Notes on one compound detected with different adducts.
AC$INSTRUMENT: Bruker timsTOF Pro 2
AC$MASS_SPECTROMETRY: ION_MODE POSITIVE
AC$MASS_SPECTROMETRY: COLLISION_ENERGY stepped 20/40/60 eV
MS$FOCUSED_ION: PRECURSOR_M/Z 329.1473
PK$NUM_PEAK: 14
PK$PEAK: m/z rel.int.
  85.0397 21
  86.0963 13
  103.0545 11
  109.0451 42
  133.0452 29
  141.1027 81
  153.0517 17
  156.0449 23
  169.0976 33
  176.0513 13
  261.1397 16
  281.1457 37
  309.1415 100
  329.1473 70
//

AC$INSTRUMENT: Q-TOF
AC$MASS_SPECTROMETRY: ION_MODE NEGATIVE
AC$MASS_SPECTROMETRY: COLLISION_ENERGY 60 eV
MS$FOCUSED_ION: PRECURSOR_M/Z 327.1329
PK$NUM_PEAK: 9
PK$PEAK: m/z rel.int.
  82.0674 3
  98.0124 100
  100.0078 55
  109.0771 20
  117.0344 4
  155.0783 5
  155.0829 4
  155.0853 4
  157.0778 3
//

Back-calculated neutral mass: 328.1400 from 329.1473 as [M+H]+; 328.1402 from 327.1329 as [M-H]-.
Which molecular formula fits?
C16H19F3N2O2
Key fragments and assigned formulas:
from the [M-H]- precursor, 155.0829 C7H11N2O2-, 109.0771 C6H9N2-, 98.0124 C3H2N2O2-
Resolved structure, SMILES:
CCC(C)C1NC(=O)N(CC(c2ccccc2)C(F)(F)F)C1=O
